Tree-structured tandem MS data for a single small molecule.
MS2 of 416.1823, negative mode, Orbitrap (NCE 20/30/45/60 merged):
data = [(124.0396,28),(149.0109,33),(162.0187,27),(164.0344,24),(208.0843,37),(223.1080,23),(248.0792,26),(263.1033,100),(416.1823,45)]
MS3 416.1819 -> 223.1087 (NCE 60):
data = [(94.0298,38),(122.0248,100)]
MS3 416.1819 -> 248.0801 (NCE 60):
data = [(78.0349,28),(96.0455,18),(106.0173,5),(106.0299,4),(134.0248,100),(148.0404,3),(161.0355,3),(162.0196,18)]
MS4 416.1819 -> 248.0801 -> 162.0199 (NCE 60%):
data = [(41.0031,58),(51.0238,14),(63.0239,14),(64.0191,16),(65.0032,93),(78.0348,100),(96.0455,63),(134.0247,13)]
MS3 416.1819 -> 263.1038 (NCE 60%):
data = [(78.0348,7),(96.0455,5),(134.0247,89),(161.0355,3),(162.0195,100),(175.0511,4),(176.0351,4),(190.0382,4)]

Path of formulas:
C21H26N3O6- -(C10H11NO3)-> C11H15N2O3-
C21H26N3O6- -(C9H14NO2)-> C12H12N2O4- -(C4H8NO)-> C8H4NO3-
C21H26N3O6- -(C8H11NO2)-> C13H15N2O4-
Anyone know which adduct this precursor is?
[M-H]-
Formula:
C21H27N3O6
Report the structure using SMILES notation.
COc1ccc(NC(=O)Cn2cc(OC)c(=O)cc2CN2CCOCC2)cc1OC
